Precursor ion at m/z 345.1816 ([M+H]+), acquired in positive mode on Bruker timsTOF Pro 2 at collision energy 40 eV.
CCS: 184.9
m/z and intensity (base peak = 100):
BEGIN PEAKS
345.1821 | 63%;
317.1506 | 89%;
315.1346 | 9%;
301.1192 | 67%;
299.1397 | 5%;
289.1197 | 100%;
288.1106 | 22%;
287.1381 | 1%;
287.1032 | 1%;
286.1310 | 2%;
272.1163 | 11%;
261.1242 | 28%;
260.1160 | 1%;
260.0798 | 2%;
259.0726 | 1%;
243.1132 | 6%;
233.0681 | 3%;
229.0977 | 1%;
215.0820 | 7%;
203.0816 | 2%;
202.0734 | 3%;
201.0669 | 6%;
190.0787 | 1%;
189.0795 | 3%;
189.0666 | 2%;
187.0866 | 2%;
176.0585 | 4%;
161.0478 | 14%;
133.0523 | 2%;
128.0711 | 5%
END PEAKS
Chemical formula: C19H24N2O4
Structure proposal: CCOc1cc2nccc(N3CCC(C(=O)O)CC3)c2cc1OCC
